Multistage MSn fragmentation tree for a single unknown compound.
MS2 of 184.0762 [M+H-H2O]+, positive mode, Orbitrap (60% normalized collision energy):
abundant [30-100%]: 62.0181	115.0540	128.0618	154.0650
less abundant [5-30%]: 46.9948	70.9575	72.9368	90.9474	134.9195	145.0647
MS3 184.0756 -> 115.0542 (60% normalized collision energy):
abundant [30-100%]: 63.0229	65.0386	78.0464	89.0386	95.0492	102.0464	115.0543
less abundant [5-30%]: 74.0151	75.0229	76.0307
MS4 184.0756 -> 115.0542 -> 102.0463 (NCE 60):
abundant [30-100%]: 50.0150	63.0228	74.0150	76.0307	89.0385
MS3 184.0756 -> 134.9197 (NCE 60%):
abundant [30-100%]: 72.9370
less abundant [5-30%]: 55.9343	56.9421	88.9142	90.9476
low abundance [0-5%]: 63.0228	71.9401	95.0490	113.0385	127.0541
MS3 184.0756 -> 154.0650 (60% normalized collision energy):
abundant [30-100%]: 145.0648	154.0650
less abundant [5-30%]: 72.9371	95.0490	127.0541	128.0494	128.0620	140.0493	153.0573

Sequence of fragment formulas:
C12H10NO+ -(CH2O)-> C11H8N+
Formula	C12H11NO2
Smiles	Cn1ccc(C(=O)O)c1-c1ccccc1
